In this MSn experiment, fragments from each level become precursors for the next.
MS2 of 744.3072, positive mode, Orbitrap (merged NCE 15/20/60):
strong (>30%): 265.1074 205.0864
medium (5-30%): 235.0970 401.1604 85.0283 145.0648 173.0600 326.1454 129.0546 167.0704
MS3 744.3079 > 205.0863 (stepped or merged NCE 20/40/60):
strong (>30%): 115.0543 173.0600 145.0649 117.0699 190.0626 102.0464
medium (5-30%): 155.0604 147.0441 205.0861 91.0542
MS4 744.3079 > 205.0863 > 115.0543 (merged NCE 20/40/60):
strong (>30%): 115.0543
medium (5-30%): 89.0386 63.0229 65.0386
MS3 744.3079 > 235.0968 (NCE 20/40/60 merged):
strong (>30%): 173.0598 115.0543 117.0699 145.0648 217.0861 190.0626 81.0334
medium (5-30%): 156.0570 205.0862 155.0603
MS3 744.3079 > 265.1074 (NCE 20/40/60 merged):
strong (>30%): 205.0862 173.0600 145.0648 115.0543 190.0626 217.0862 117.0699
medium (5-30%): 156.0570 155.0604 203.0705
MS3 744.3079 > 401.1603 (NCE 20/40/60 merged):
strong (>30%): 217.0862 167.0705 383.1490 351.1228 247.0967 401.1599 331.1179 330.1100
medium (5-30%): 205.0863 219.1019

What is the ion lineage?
C34H50NO17+ -(C22H37NO14)-> C12H13O3+ -(C3H6O3)-> C9H7+
C34H50NO17+ -(C21H35NO13)-> C13H15O4+
C34H50NO17+ -(C20H33NO12)-> C14H17O5+
C34H50NO17+ -(C12H25NO10)-> C22H25O7+
Adduct: [M+NH4]+
Formula: C34H46O17
Smiles: COc1cc(C2OCC3C(c4cc(OC)c(OC5OC(CO)C(O)C(O)C5OC5OC(C)C(O)C(O)C5O)c(OC)c4)OCC23)cc(OC)c1O
